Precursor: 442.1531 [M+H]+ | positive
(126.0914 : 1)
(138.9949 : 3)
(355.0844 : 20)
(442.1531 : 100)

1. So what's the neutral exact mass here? 441.1455
2. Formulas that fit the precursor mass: C16H29ClF4NO4P (-0.1 ppm), C23H24ClN3O4 (+0.7 ppm), C21H26ClF2N3OS (+1.1 ppm), C24H19F4N3O (-1.4 ppm), C20H25ClFN3O5 (-1.9 ppm); 106 CHNOPSFCl formulas within 5 ppm
3. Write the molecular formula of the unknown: C23H24ClN3O4
4. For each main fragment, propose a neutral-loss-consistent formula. 355.0844 C19H16ClN2O3+
5. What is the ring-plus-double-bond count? 13
6. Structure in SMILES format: O=C1C(=O)N(CCCN2CCOCC2)C(c2cccnc2)C1=C(O)c1ccc(Cl)cc1
7. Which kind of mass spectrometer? Orbitrap ID-X
8. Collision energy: NCE 20%
